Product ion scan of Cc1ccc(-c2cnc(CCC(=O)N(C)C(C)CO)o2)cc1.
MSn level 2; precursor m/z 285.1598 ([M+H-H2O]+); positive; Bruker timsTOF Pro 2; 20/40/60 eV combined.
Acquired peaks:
strong (>30%): 285.160 [C17H21N2O2+] 126.092 [C7H12NO+] 117.070
medium (5-30%): 72.081 [C4H10N+] 115.055 91.055 [C7H7+] 172.076 [C11H10NO+]
weak (<5%): 119.050
Ion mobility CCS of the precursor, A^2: 171.6
